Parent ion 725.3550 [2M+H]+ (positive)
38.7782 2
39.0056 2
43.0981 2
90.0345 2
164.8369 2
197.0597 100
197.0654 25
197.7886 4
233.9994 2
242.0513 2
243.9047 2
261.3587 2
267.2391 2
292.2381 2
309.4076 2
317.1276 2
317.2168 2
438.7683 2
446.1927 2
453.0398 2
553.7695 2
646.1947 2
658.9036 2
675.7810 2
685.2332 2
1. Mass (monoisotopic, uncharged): 362.1743
2. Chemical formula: C21H22N4O2
3. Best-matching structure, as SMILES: O=C(c1ccc(Oc2ccccc2)cc1)N1CCCC(Cn2ccnn2)C1
4. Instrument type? Bruker timsTOF Pro 2
5. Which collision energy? 60 eV
6. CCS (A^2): 267.0
